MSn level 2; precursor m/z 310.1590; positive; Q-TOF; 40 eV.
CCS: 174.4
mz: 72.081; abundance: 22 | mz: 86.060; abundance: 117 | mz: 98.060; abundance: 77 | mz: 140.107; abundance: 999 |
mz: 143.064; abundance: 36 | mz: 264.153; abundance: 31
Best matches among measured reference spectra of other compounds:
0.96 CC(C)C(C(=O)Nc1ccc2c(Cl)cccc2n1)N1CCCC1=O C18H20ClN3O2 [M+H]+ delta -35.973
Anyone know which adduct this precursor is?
[M+H]+
What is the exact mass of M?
309.1511
Possible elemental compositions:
C15H23N3O2S (+2.0 ppm), C14H25ClFNO3 (+3.3 ppm), C14H28ClNO2S (-3.9 ppm), C17H24ClNO2 (+7.0 ppm), C12H25Cl2N5 (+9.8 ppm); 27 CHNOPSFCl formulas within 10 ppm
Anyone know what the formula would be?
C15H23N3O2S
Which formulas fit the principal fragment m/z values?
264.153 C14H22N3S+, 143.064 C6H11N2S+, 140.107 C8H14NO+, 98.060 C5H8NO+, 86.060 C4H8NO+
Any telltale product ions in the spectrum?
72.081 = valine immonium
Annotated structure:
CC(C)c1cnc(NC(=O)C(C(C)C)N2CCCC2=O)s1
